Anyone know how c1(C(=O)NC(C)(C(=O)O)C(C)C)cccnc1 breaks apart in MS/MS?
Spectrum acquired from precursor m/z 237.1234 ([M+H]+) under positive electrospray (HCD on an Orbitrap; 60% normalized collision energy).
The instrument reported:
123.0550 (999, C6H7N2O+), 80.0491 (753, C5H6N+), 79.0413 (373, C5H5N+), 106.0284 (281, C6H4NO+), 108.0441 (245, C6H6NO+), 78.0335 (224, C5H4N+), 148.0629 (210, C8H8N2O+), 96.0441 (203, C5H6NO+), 120.0679 (130, C7H8N2+), 122.0598 (110, C7H8NO+), 120.0442 (65, C7H6NO+), 84.0804 (62, C5H10N+)
